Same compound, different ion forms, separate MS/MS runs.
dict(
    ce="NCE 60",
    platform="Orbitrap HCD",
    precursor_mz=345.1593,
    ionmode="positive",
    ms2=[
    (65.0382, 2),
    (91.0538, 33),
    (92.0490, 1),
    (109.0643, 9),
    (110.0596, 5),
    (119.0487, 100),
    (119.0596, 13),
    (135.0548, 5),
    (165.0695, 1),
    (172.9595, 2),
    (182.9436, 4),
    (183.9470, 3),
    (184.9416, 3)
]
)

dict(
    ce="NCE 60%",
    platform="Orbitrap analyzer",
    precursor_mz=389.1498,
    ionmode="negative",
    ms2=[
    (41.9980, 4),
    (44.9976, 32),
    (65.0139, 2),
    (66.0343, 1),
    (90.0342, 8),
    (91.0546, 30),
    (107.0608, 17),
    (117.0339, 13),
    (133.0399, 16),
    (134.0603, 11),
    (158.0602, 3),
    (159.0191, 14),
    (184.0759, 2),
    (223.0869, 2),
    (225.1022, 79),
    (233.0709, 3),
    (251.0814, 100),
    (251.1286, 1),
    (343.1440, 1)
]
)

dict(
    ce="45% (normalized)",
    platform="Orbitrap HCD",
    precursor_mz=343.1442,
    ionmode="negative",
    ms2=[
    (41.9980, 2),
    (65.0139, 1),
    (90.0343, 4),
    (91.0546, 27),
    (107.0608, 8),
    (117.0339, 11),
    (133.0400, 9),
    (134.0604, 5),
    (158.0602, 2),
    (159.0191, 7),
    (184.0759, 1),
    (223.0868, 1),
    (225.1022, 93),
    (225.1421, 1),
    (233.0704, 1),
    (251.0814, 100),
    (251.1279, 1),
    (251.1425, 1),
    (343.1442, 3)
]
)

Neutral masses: 344.1520 from 345.1593 as [M+H]+; 344.1516 from 389.1498 as [M+HCOO]-; 344.1515 from 343.1442 as [M-H]-.
Question: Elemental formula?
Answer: C22H20N2O2
Question: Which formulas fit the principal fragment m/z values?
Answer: from the [M+H]+ precursor, 135.0548 C7H7N2O+, 119.0596 C7H7N2+, 119.0487 C8H7O+, 91.0538 C7H7+
Question: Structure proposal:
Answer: Cc1ccc(NC(=O)c2cccc(NC(=O)Cc3ccccc3)c2)cc1
Question: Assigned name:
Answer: N-(4-methylphenyl)-3-[(phenylacetyl)amino]benzamide
